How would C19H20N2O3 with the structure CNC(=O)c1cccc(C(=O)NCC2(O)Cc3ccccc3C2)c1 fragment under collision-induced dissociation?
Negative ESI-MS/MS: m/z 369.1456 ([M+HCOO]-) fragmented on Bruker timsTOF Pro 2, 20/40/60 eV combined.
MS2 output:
120.045 (2, C7H6NO-), 177.067 (46, C9H9N2O2-), 217.062 (4, C11H9N2O3-), 218.069 (8, C11H10N2O3-), 305.129 (26, C19H17N2O2-), 323.140 (100, C19H19N2O3-)
CCS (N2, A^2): 200.6
